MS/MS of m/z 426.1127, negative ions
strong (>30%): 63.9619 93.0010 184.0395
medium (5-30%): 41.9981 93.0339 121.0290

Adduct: [M-H]-
Formula: C21H21N3O5S
Fragments: 121.0290 C7H5O2-; 93.0339 C6H5O-; 93.0010 C2H5O2S-; 63.9619 O2S-; 41.9981 CNO-
Name: N-(4-(6-(ethylsulfonyl)pyridazin-3-yl)phenyl)-2,6-dimethoxybenzamide
Smiles: c1(C(=O)Nc2ccc(-c3ccc(S(=O)(=O)CC)nn3)cc2)c(OC)cccc1OC
Instrument: Orbitrap ID-X
Collision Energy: 60% (normalized)
